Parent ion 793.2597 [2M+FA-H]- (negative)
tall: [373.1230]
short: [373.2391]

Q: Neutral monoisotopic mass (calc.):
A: 374.1300
Q: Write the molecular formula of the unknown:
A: C19H22N2O4S
Q: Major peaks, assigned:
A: 373.1230 C19H21N2O4S-
Q: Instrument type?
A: Bruker timsTOF Pro 2
Q: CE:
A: 40 eV
Q: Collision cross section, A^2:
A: 260.9
